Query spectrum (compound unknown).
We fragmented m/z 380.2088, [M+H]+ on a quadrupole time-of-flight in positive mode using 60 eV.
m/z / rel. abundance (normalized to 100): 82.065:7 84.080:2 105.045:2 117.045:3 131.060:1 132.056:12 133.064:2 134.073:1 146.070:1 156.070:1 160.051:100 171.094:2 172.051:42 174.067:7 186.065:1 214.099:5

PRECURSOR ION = C21H26N5O2+
FRAGMENTS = 174.067 C9H8N3O+, 172.051 C9H6N3O+, 160.051 C8H6N3O+, 132.056 C7H6N3+, 82.065 C5H8N+
FORMULA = C21H25N5O2
RDBE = 12
SMILES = O=C(Nc1nc2ccccc2n1CC1CC1)c1cc(CC2CCNCC2)on1
